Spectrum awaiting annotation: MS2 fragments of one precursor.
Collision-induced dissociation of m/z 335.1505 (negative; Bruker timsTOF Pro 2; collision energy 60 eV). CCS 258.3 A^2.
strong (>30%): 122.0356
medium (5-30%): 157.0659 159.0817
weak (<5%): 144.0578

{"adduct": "[M-H]-", "formula": "C19H20N4O2", "smiles": "Cc1cc(NC(=O)c2oc3c(C)ccc(C)c3c2C)n(CCC#N)n1", "name": "N-[1-(2-cyanoethyl)-3-methyl-1H-pyrazol-5-yl]-3,4,7-trimethyl-1-benzofuran-2-carboxamide"}
